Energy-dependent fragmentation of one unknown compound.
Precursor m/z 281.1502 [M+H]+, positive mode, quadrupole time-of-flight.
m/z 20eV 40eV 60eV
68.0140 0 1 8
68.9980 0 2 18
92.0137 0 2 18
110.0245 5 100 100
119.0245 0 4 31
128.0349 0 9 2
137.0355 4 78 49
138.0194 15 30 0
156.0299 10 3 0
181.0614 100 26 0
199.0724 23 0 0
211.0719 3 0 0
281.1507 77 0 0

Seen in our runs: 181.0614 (C8H9N2O3+) tops the low-energy scan, 110.0245 (C5H4NO2+) tops the high-energy scan.
What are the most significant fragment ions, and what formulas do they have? 199.0724 C8H11N2O4+, 181.0614 C8H9N2O3+, 138.0194 C6H4NO3+, 137.0355 C6H5N2O2+, 119.0245 C6H3N2O+, 110.0245 C5H4NO2+, 92.0137 C5H2NO+, 68.9980 C3HO2+
What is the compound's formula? C14H20N2O4
Structure, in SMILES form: CC(C)CC1COCCN1C(=O)c1cc(O)cc(O)n1
